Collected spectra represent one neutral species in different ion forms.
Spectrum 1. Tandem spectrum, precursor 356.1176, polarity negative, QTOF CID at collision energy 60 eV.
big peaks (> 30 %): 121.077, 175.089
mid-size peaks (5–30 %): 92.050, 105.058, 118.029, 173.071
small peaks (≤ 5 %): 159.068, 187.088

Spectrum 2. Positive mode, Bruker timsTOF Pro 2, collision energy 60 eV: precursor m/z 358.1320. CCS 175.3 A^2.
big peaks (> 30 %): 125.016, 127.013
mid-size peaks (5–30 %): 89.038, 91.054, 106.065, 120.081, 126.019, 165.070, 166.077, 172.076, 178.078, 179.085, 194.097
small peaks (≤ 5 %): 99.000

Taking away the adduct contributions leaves 357.1249 from 356.1176 as [M-H]-; 357.1247 from 358.1320 as [M+H]+.
Deduce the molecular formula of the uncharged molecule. C19H20ClN3O2. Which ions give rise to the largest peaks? from the [M-H]- precursor, 173.071 C10H9N2O-, 121.077 C7H9N2-, 118.029 C7H4NO-, 105.058 C7H7N-, 92.050 C6H6N-. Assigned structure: NCc1cccc(NC(=O)C2CC(=O)N(Cc3ccccc3Cl)C2)c1.
